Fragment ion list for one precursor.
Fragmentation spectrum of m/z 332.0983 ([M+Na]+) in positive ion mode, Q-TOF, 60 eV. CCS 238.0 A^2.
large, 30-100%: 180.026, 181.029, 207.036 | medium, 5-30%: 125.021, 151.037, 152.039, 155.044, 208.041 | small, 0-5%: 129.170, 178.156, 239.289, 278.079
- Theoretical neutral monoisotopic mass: 309.1089
- Which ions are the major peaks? 207.036 C10H5F2N2O+
- Which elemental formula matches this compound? C15H14F3N3O
- In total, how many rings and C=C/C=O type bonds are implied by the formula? 9
- What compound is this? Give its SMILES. O=C(c1c[nH]nc1-c1c(F)cccc1F)N1CCCC1CF
